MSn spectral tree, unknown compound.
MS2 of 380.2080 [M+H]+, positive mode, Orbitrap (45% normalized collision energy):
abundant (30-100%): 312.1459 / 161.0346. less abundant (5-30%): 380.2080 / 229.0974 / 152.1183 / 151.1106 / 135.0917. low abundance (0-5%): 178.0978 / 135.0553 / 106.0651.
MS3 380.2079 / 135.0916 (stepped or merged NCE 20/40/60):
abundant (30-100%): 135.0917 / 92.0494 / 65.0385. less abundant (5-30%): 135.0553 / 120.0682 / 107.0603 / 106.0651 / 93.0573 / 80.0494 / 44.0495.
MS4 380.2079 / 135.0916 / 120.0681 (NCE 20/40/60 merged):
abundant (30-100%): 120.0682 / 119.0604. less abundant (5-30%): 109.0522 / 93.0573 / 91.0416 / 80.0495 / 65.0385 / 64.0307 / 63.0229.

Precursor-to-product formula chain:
C21H26N5O2+, minus C13H15N3O2 gives C8H11N2+, minus CH3 gives C7H8N2+
1. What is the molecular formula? C21H25N5O2
2. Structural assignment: CN(C)c1cc(CNC(=O)c2ccc3c(c2)[nH]c(=O)n3C2CCCC2)ccn1
